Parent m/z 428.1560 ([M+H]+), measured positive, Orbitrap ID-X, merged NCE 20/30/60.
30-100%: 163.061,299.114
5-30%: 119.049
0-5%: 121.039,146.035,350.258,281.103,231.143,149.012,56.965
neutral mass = 427.1492
precursor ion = C20H22N5O6+
fragments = 281.103 C15H13N4O2+, 163.061 C7H7N4O+, 146.035 C7H4N3O+, 119.049 C8H7O+
formula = C20H21N5O6
rdbe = 13
class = Organic acids and derivatives > Carboxylic acids and derivatives > Amino acids, peptides, and analogues
groups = carboxylic acid; amide; benzene ring; pyrimidine
smiles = Nc1nc(=O)c2c(CCc3ccc(C(=O)NC(CCC(=O)O)C(=O)O)cc3)c[nH]c2[nH]1
